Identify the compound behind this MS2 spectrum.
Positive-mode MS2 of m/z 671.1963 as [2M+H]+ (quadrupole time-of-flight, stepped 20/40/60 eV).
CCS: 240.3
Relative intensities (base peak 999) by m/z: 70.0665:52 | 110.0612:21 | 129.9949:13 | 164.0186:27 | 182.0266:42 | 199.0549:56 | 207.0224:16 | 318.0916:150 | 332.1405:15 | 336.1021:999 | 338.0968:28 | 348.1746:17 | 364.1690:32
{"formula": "C15H17N3O4S", "smiles": "c1(C)noc(C)c1CC(=O)N1CCCC1c1nc(C(=O)O)cs1"}
